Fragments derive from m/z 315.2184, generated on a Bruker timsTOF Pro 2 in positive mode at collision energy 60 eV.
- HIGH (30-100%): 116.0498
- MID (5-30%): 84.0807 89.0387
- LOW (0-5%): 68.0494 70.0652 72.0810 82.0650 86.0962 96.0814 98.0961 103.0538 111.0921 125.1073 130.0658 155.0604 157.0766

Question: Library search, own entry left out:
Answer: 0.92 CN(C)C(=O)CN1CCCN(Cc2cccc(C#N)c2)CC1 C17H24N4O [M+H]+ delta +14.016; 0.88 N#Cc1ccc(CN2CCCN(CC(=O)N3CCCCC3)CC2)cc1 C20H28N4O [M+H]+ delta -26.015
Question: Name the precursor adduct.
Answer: [M+H]+
Question: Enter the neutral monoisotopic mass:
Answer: 314.2107
Question: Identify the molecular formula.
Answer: C18H26N4O
Question: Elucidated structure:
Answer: CC(C(=O)N(C)C)N1CCCN(Cc2ccc(C#N)cc2)CC1
